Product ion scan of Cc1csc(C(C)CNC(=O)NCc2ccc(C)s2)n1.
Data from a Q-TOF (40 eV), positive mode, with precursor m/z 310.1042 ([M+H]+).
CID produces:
S (above 30% of base peak): 111.0271 [C6H7S+]; 140.0537 [C7H10NS+]; 183.0595 [C8H11N2OS+] | M (5-30%): 127.0460 [C6H9NS+]; 128.0536 [C6H10NS+] | W (below 5%): 77.0399; 78.0473; 126.0381 [C6H8NS+]; 157.0802 [C7H13N2S+]
